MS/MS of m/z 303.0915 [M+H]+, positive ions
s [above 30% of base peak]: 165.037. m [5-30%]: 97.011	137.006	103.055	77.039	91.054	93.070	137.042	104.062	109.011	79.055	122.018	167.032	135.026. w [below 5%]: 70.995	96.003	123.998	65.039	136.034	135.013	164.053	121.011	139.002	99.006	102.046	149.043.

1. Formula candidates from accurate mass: C14H11F5N2 (-0.1 ppm), C14H14N4O2S (+1.6 ppm), C10H19FO7S (+2.2 ppm), C8H17Cl2FN6O (+5.7 ppm); 53 CHNOPSFCl formulas within 10 ppm
2. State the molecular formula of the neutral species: C14H14N4O2S
3. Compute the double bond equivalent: 10
4. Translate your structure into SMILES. Cc1nc(Cc2noc(-c3cc4c(s3)CCCC4)n2)no1
5. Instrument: Bruker timsTOF Pro 2
6. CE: 60 eV
7. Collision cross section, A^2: 169.0
